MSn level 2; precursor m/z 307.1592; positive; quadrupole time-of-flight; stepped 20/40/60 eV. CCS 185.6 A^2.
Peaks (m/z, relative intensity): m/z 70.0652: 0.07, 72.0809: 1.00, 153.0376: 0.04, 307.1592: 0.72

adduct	[M+H]+
formula	C15H22N4OS
fragments	153.0376 C8H9OS+; 72.0809 C4H10N+; 70.0652 C4H8N+
groups	amide, tertiary amine, thiophene, pyrazole
smiles	CCc1sc(C(=O)Nc2cnn(CCN(C)C)c2)cc1C
